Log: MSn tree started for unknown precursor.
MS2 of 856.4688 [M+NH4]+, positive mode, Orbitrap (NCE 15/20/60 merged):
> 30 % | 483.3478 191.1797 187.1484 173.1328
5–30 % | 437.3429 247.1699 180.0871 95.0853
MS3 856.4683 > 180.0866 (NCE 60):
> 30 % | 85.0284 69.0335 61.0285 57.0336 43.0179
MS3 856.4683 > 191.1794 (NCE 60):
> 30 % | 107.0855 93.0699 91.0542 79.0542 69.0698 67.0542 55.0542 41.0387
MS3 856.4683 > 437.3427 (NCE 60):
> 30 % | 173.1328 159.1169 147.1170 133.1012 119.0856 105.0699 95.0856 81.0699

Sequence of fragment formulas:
C43H70NO16+ -(C29H47NO16)-> C14H23+
C43H70NO16+ -(C13H25NO14)-> C30H45O2+
- Neutral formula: C43H66O16
- Superclass/class: Lipids and lipid-like molecules > Prenol lipids > Terpene glycosides
- Any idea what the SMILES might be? COC(=O)C1(C)CCC2(C(=O)OC3OC(CO)C(O)C(O)C3O)CCC3(C)C(=CCC4C5(C)CCC(OC6OC(C(=O)O)C(O)C(O)C6O)C(C)(C)C5CCC43C)C2C1
- Reported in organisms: Talinum fruticosum, Chenopodium quinoa
